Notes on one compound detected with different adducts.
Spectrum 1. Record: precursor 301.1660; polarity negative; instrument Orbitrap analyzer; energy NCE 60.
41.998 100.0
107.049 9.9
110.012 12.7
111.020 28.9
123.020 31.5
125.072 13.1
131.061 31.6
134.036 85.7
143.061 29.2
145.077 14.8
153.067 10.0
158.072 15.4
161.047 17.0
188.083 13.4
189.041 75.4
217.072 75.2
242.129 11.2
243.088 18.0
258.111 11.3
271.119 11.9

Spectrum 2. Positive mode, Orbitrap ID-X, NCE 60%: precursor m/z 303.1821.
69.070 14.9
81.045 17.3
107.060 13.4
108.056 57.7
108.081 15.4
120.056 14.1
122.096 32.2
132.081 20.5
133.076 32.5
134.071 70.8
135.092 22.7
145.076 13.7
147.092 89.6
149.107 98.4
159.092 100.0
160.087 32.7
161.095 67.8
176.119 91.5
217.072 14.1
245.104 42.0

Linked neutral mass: 302.1733 from 301.1660 as [M-H]-, 302.1748 from 303.1821 as [M+H]+
1. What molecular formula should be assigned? C16H22N4O2
2. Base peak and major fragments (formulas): from the [M-H]- precursor, 217.072 C10H9N4O2-, 189.041 C8H5N4O2-, 134.036 C6H4N3O-, 131.061 C8H7N2-, 41.998 CNO-
3. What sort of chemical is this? Amino acids, peptides, and analogues
4. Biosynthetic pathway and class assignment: Alkaloids > Histidine alkaloids
5. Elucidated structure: C=CC(C)(C)c1[nH]cnc1C=C1NC(=O)C(C(C)C)NC1=O
6. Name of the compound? Aurantiamine
7. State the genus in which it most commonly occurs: Penicillium
